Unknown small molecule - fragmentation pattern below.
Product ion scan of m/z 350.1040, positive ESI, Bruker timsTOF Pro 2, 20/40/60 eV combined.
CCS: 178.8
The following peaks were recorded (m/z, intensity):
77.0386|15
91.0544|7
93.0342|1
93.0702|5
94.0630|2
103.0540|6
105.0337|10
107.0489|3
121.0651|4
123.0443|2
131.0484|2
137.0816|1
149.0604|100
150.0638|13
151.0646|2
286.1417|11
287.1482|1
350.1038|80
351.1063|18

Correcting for [M+Na]+, the parent compound comes out at 350.1040 - 22.9892 = 327.1148 Da.
The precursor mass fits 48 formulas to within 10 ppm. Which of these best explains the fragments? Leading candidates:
C13H15F2N5O3 +1.5 ppm, 85%
C15H21NO5S +2.2 ppm, 90%
C13H18FN5O2S -5.3 ppm, 90%
C14H22N3O2PS -6.9 ppm, 90%
Result: C15H21NO5S (+2.2 ppm, RDBE 6). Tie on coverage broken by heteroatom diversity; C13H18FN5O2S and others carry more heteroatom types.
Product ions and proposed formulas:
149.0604 C9H9O2+, loss of C6H12NNaO3S
121.0651 C8H9O+, loss of C7H12NNaO4S
105.0337 C7H5O+, loss of C8H16NNaO4S
103.0540 C8H7+, loss of C7H14NNaO5S
93.0702 C7H9+, loss of C8H12NNaO5S
91.0544 C7H7+, loss of C8H14NNaO5S; benzyl/tropylium
77.0386 C6H5+, loss of C9H16NNaO5S; phenyl
Matched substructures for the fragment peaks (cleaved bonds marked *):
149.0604 *Cc1cccc2c1OCCO2
On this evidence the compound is 2-[(2,3-dihydro-1,4-benzodioxin-5-yl)methanesulfonyl]-N,N-diethylacetamide (C15H21NO5S), SMILES CCN(CC)C(=O)CS(=O)(=O)Cc1cccc2c1OCCO2.
